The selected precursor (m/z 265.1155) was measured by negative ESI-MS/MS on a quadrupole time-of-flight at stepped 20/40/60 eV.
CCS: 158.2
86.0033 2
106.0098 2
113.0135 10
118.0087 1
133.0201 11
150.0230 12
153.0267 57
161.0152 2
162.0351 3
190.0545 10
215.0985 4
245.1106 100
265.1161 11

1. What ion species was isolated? [M-H]-
2. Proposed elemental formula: C14H16F2N2O
3. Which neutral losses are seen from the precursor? FH (hydrogen fluoride) to 245.1106
4. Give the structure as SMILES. CC1(CO)CCCC1Nc1c(F)cc(C#N)cc1F
